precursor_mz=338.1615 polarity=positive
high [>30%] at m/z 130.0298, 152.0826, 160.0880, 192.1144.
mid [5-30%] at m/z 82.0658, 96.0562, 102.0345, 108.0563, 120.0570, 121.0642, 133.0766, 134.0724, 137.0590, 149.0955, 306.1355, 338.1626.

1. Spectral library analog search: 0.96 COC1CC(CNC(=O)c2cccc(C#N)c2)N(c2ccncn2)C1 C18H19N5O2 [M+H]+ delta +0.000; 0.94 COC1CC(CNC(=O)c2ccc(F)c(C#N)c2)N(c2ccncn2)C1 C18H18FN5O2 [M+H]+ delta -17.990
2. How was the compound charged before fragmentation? [M+H]+
3. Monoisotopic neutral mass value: 337.1539
4. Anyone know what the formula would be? C18H19N5O2
5. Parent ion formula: C18H20N5O2+
6. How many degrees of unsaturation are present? 12
7. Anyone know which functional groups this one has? amide; methoxy; nitrile; benzene ring; pyrrolidine; pyrimidine
8. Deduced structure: COC1CC(CNC(=O)c2ccc(C#N)cc2)N(c2ccncn2)C1
9. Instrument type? Bruker timsTOF Pro 2
10. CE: 40 eV
11. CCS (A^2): 189.3
